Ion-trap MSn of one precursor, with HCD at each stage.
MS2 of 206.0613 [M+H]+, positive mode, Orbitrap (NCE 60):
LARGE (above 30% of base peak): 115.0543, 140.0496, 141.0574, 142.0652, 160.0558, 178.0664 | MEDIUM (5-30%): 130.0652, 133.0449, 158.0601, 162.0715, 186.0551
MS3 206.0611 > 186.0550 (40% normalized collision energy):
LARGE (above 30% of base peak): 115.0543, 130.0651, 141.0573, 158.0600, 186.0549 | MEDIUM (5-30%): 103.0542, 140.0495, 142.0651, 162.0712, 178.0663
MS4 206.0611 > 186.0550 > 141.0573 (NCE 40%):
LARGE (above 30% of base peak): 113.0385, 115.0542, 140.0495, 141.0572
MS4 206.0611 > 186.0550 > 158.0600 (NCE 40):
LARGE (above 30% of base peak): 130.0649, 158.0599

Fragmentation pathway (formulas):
C11H9FNO2+ -(FH)-> C11H8NO2+ -(CHO2)-> C10H7N+
C11H9FNO2+ -(FH)-> C11H8NO2+ -(CO)-> C10H8NO+
1. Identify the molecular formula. C11H8FNO2
2. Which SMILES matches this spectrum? Cc1cc(F)c2ncc(C(=O)O)cc2c1
